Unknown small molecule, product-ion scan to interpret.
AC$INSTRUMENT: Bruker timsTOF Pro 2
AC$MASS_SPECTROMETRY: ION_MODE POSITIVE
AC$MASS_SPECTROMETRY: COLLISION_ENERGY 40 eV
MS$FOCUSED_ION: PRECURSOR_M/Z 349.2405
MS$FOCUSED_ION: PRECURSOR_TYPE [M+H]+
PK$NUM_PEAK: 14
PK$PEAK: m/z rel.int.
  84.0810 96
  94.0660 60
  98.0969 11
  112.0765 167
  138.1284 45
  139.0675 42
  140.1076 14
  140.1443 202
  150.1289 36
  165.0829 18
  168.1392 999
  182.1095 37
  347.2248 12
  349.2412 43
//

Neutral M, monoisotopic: 348.2325. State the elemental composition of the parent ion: C19H30FN4O+. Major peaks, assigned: 168.1392 C10H18NO+; 140.1443 C9H18N+; 138.1284 C9H16N+; 112.0765 C6H10NO+; 84.0810 C5H10N+. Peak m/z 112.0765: C6H10NO+. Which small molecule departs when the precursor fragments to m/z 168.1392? C9H12FN3. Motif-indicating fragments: 84.0810 = tetrahydropyridinium (piperidine type). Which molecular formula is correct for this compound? C19H29FN4O. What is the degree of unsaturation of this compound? 7. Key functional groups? amide; tertiary amine; pyridine; piperidine; piperazine; aryl fluoride. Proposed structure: CC(C)CN1CCC(C(=O)N2CCN(c3ccc(F)cn3)CC2)CC1.
